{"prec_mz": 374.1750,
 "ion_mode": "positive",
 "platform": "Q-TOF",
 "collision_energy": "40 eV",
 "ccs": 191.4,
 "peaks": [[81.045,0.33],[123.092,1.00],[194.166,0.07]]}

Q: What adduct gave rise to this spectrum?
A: [M+H]+
Q: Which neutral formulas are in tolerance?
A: C16H33ClFNOS2 (+0.3 ppm), C19H24ClN5O (+2.1 ppm), C14H26F3N3O3S (+8.1 ppm), C12H29ClN5O4P (+8.5 ppm), C25H21F2N (+9.4 ppm); 74 CHNOPSFCl formulas within 10 ppm
Q: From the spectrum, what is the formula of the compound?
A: C19H24ClN5O
Q: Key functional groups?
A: tertiary amine, benzene ring, pyrazole, aryl chloride
Q: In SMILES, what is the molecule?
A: c1ccc(Cl)c(-c2nnc(CN(CCC)Cc3ccn(C(C)C)n3)o2)c1
